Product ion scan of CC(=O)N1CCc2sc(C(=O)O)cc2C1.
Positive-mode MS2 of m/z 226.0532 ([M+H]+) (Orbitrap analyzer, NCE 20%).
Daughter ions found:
mz 137.0056 intens 5 <C7H5OS+>
mz 155.0161 intens 17 <C7H7O2S+>
mz 166.0322 intens 100 <C8H8NOS+>
mz 184.0427 intens 95 <C8H10NO2S+>
mz 226.0532 intens 63 <C10H12NO3S+>
